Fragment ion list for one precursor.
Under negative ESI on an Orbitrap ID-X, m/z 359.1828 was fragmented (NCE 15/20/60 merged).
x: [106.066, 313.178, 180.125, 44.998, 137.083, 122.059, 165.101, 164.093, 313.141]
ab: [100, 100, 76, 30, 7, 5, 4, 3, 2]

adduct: [M+HCOO]-
neutral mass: 314.1855
neutral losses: CH2O2 (formic acid from the adduct) to 313.178
formula: C16H22N6O
rdbe: 9
groups: aniline nitrogen, urea, benzene ring, pyrimidine
smiles: Cc1ccccc1NC(=O)Nc1cnc(N(C)C)nc1N(C)C
